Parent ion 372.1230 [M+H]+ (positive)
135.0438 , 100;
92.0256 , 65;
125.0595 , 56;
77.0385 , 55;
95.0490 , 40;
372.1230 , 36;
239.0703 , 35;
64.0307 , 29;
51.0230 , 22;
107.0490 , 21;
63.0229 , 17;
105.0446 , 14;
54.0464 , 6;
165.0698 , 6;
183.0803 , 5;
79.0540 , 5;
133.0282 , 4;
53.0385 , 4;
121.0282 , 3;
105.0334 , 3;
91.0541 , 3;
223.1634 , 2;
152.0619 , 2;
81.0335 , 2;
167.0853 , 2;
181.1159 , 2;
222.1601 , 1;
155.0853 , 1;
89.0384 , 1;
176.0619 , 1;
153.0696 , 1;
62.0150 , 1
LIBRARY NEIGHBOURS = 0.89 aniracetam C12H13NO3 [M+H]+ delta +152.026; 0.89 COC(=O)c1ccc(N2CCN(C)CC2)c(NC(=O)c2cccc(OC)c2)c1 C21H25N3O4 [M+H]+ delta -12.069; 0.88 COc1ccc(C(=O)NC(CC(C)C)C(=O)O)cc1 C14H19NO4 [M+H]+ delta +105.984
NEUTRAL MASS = 371.1158
FORMULA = C23H17NO4
PRECURSOR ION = C23H18NO4+
DIAGNOSTIC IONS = 135.0438 = methylenedioxybenzyl or methoxybenzoyl; 105.0334 = benzoyl; 77.0385 = phenyl
CLASS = Phenylpropanoids and polyketides / Isoflavonoids
SMILES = COc1cccc(C(=O)Nc2oc3ccccc3c(=O)c2-c2ccccc2)c1
INSTRUMENT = Orbitrap ID-X, MSn scans merged into one pseudo-MS2
COLLISION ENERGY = merged NCE 20/30/40/60
